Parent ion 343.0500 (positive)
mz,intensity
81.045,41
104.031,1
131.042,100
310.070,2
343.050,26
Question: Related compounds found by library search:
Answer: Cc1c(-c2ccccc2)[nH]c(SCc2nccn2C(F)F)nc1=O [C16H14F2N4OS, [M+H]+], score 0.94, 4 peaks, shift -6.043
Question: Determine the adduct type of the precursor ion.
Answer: [M+H]+
Question: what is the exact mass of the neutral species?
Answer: 342.0421
Question: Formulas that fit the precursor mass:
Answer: C13H12F2N4OS2 (+1.9 ppm), C14H12ClF5O2 (-5.5 ppm), C13H7FN8OS (-5.9 ppm), C9H10ClF3N6O3 (-8.1 ppm), C18H12FO4P (-8.8 ppm); 128 CHNOPSFCl formulas within 10 ppm
Question: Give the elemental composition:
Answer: C13H12F2N4OS2
Question: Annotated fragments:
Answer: 131.042 C5H5F2N2+; 81.045 C4H5N2+
Question: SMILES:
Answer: c1(=O)c2sccc2nc(SCc2nccn2C(F)F)n1CC
Question: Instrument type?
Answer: Bruker timsTOF Pro 2
Question: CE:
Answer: stepped 20/40/60 eV
Question: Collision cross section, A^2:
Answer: 168.5
